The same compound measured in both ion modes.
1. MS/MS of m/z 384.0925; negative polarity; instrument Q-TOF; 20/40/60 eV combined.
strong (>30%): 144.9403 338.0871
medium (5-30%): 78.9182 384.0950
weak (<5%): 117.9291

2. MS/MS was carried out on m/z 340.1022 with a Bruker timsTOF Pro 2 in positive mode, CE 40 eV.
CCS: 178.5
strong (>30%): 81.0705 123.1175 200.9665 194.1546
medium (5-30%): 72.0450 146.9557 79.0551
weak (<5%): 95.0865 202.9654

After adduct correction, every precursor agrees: 339.0943 from 384.0925 as [M+HCOO]-, 339.0949 from 340.1022 as [M+H]+.
Formula	C15H22BrN3O
Fragments	from the [M+H]+ precursor, 200.9665 C6H6BrN2O+, 194.1546 C12H20NO+, 123.1175 C9H15+, 81.0705 C6H9+, 72.0450 C3H6NO+
Smiles	c1c(Br)cnn1CCC(=O)NC(C)C1CC2CCC1C2
Name	N-(1-{bicyclo[2.2.1]heptan-2-yl}ethyl)-3-(4-bromo-1H-pyrazol-1-yl)propanamide
